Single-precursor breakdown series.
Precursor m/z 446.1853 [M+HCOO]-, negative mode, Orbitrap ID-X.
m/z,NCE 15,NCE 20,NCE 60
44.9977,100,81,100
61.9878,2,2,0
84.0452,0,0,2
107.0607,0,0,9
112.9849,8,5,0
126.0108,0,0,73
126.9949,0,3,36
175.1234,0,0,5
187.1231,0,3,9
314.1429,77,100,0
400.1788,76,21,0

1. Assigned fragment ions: 400.1788 C22H27ClN3O2-, 314.1429 C18H21ClN3-
2. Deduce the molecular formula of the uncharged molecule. C22H28ClN3O2
3. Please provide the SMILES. Cc1cc(N2CCC(CNC(=O)C(C)(C)Oc3ccc(Cl)cc3)CC2)ccn1
